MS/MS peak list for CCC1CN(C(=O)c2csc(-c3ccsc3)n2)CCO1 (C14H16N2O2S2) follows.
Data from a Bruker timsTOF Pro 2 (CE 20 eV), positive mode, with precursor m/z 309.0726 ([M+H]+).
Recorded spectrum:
over 30%: 193.9736; 237.0158; 309.0729
5 to 30%: 98.0967; 238.0107; 255.0264
up to 5%: 211.9835; 267.0250
